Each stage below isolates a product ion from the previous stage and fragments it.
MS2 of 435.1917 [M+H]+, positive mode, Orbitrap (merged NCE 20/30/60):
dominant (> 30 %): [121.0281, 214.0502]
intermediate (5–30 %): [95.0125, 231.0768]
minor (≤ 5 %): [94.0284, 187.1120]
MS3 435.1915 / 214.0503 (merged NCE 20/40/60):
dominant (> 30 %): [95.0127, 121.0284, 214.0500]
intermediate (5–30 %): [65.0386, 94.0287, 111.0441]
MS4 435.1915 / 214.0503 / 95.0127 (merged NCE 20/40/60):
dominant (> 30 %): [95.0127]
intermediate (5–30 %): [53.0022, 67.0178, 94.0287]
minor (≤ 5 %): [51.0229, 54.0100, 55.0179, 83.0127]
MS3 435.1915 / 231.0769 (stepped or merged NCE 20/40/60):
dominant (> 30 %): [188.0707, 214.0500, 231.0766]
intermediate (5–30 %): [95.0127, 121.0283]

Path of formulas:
C25H27N2O5+, minus C13H19NO2 gives C12H8NO3+, minus C7H5NO gives C5H3O2+
C25H27N2O5+, minus C13H16O2 gives C12H11N2O3+
What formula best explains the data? C25H26N2O5
SMILES: COc1ccc(C2(CNC(=O)c3ccc(NC(=O)c4ccco4)cc3)CCOCC2)cc1
What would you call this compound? JW 55
